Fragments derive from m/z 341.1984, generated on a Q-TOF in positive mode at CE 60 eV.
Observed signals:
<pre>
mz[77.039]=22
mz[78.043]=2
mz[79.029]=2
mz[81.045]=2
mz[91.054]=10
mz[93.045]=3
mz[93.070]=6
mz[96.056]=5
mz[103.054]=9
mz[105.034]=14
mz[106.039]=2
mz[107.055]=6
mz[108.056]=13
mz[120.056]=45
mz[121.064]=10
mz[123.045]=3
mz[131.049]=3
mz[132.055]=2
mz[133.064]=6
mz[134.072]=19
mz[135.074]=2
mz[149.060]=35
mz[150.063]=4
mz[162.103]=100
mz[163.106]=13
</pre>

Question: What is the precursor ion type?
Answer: [M+H]+
Question: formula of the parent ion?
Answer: C19H25N4O2+
Question: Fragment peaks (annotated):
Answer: 162.103 C9H12N3+, 149.060 C9H9O2+, 134.072 C7H8N3+, 120.056 C6H6N3+, 108.056 C5H6N3+, 105.034 C7H5O+, 91.054 C7H7+, 77.039 C6H5+
Question: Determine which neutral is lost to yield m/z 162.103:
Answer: C10H13NO2
Question: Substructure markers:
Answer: 91.054 = benzyl/tropylium; 77.039 = phenyl
Question: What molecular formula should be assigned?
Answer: C19H24N4O2
Question: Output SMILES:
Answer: CN(Cc1cccc2c1OCCO2)CC1CCCN1c1cccnn1
